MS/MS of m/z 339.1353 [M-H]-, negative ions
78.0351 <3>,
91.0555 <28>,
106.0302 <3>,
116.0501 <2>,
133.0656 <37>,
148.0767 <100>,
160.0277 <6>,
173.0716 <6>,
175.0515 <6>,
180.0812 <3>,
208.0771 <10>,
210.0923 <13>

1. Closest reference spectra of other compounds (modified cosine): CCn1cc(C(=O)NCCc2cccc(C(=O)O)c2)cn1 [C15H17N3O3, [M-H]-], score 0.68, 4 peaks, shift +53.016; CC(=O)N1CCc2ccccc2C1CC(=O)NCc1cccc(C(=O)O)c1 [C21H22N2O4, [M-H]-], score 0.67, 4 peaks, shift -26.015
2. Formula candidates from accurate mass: C19H20N2O4 (+0.8 ppm), C16H27ClF2OS (-4.0 ppm), C22H22ClF (+9.3 ppm); 64 CHNOPSFCl formulas within 10 ppm
3. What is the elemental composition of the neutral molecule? C19H20N2O4
4. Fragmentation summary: 210.0923 C14H12NO-, 208.0771 C14H10NO-, 175.0515 C9H7N2O2-, 173.0716 C10H9N2O-, 148.0767 C9H10NO-, 133.0656 C9H9O-, 91.0555 C7H7-, 78.0351 C5H4N-
5. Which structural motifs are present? carboxylic acid; amide; benzene ring; pyridine
6. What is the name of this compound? rac-3-methyl-5-{methyl[(2R,3S)-2-(pyridin-3-yl)oxolan-3-yl]carbamoyl}benzoic acid
7. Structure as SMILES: Cc1cc(C(=O)O)cc(C(=O)N(C)C2CCOC2c2cccnc2)c1
8. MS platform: Bruker timsTOF Pro 2
9. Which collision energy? 40 eV
10. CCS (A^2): 182.6
